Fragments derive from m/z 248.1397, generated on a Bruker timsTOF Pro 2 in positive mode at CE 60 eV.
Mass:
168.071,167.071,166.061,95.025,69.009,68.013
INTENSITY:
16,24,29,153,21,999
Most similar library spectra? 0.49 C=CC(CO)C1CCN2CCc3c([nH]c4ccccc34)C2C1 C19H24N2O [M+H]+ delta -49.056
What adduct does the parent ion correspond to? [M+H]+
Determine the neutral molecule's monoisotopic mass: 247.1321
Formula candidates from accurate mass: C13H17N3O2 (+1.4 ppm), C8H18ClN7 (+4.9 ppm), C11H22NO3P (-5.3 ppm); 6 CHNOPSFCl formulas within 10 ppm
Formula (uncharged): C13H17N3O2
Compute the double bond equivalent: 7
Can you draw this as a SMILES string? CCn1cc(C#N)c(=O)n(CC2CCCC2)c1=O
Assigned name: 3-(cyclopentylmethyl)-1-ethyl-2,4-dioxo-1,2,3,4-tetrahydropyrimidine-5-carbonitrile
